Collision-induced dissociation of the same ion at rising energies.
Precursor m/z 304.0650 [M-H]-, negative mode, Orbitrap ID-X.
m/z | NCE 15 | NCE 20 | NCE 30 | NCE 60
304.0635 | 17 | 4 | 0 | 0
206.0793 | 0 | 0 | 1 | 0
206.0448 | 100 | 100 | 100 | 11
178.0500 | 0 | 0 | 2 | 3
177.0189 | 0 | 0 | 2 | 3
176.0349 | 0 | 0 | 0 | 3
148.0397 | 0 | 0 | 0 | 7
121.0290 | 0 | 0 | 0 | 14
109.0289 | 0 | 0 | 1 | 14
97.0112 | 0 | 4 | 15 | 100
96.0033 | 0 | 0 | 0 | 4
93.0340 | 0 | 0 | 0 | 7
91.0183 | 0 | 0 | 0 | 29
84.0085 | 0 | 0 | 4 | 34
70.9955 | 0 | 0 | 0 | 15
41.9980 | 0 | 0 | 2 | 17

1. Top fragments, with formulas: 121.0290 C7H5O2-; 109.0289 C6H5O2-; 97.0112 C5H5S-; 91.0183 C6H3O-; 84.0085 C3H2NO2-; 41.9980 CNO-
2. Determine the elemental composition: C15H15NO4S
3. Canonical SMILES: Cc1ccsc1C(O)CNC(=O)c1ccc2c(c1)OCO2
